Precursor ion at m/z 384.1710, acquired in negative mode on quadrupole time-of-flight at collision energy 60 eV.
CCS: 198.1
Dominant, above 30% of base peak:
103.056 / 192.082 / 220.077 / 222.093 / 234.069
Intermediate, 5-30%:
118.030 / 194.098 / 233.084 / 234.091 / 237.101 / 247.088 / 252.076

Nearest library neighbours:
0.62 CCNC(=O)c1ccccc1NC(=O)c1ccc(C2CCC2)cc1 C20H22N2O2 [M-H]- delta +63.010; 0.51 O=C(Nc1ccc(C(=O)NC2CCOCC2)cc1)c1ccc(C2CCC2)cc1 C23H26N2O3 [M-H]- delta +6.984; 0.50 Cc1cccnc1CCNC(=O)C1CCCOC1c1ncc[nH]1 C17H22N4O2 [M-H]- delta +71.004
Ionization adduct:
[M-H]-
Which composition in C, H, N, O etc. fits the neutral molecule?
C24H23N3O2
Formula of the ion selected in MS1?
C24H22N3O2-
Substructures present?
amide, benzene ring, pyridine
Assigned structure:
c1cccc(NC(=O)c2ccc(C3CCC3)cc2)c1C(=O)NCc1cccnc1
